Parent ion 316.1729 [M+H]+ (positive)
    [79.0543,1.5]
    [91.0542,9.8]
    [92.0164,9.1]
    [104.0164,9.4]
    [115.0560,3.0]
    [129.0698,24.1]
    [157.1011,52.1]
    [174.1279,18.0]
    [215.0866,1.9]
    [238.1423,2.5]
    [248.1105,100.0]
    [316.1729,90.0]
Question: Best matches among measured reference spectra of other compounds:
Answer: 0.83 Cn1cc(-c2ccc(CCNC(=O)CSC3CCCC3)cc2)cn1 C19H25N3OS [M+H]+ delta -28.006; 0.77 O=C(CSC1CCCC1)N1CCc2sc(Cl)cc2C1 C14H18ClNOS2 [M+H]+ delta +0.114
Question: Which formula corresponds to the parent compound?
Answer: C19H25NOS
Question: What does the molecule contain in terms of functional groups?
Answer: amide; thioether; benzene ring
Question: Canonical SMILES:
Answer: O=C(CSC1CCCC1)N1CC2(CC(c3ccccc3)C2)C1
Question: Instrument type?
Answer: Orbitrap ID-X
Question: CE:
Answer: NCE 20%
